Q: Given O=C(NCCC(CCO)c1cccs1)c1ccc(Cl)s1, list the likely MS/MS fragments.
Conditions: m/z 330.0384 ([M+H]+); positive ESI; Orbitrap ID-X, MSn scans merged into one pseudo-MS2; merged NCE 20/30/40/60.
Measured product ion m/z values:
mz,intensity,formula
44.9793,30,
58.9949,42,
72.9838,970,
79.0541,35,
81.9871,36,C4H2S+
91.0542,72,
97.0106,122,C5H5S+
111.0262,32,C6H7S+
115.0541,32,
116.9559,138,C4H2ClS+
117.0697,68,
123.0261,79,C7H7S+
135.0264,30,C8H7S+
144.9507,999,C5H2ClOS+
151.0575,463,C9H11S+
168.0842,33,C9H14NS+
173.9776,55,C6H5ClNOS+
228.0246,43,C10H11ClNOS+
312.0279,33,C14H15ClNOS2+
330.0380,79,C14H17ClNO2S2+
